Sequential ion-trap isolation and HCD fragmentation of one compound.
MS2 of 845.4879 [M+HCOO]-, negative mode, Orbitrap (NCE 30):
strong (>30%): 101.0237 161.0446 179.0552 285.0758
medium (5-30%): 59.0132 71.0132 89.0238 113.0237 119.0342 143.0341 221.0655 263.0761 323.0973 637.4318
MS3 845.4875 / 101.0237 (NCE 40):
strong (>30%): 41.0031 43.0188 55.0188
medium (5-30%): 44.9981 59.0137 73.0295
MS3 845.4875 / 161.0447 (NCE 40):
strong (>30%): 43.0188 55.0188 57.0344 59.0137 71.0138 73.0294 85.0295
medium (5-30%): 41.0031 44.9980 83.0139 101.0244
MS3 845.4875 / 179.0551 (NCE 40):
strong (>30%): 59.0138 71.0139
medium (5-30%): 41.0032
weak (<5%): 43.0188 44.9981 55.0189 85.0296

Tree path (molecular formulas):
C43H73O16-, minus C39H68O13 gives C4H5O3-
C43H73O16-, minus C37H64O11 gives C6H9O5-
C43H73O16-, minus C37H62O10 gives C6H11O6-
Identify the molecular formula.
C42H72O14
Output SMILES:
CC(CCC(OC1OC(COC2OC(CO)C(O)C(O)C2O)C(O)C(O)C1O)C(C)(C)O)C1CCC2(C)C3CC=C4C(CCC(O)C4(C)C)C3(C)C(O)CC12C
What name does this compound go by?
Mogroside IIA1
